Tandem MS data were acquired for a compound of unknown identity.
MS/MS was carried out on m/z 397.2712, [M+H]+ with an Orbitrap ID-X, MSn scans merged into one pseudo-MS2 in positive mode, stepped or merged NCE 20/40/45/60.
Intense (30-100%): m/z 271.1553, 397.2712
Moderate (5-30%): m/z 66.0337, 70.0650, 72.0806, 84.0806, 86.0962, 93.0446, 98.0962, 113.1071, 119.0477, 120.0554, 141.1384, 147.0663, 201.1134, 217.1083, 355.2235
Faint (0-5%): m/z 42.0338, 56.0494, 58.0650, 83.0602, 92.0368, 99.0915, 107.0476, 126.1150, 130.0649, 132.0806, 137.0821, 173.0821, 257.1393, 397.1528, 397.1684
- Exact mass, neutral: 396.2638
- Precursor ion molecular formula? C22H33N6O+
- Which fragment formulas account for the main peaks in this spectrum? 271.1553 C15H19N4O+; 217.1083 C11H13N4O+; 120.0554 C6H6N3+
- m/z 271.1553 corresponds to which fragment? C15H19N4O+
- Seeing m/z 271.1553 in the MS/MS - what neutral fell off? C7H14N2
- Anyone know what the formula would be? C22H32N6O
- Double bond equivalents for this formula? 10
- Present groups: tertiary amine; piperidine; piperazine; imidazole; alkyne
- Any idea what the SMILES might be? CC(C)N1CCN(CC#CCOC2CCN(c3ccc4nccn4n3)CC2)CC1
